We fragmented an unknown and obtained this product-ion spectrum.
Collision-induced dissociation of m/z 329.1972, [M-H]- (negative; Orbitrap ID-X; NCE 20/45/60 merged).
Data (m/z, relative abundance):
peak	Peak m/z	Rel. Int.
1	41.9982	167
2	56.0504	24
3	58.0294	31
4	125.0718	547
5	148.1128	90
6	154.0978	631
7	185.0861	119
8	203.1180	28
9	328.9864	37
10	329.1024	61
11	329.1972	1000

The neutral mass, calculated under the [M-H]- assumption, is 329.1972 + 1.0073 = 330.2045 Da.
Even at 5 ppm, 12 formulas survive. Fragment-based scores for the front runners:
C11H23FN10O +1.3 ppm, 93%
C18H26N4O2 -3.3 ppm, 93%
C16H25F3N4 +4.1 ppm, 45%
Parsimony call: C18H26N4O2 (-3.3 ppm, RDBE 8) beats C11H23FN10O, which covers the fragments equally but needs more heteroatom kinds.
How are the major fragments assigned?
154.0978 C7H12N3O-, loss of C11H13NO
148.1128 C10H14N-, loss of C8H11N3O2
125.0718 C6H9N2O-, loss of C12H16N2O
58.0294 C2H4NO-, loss of C16H21N3O
41.9982 CNO-, loss of C17H25N3O; cyanate
Final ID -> CC(C)(C)c1ccc(NC(=O)N2CC(N3CCNC(=O)C3)C2)cc1 | C18H26N4O2
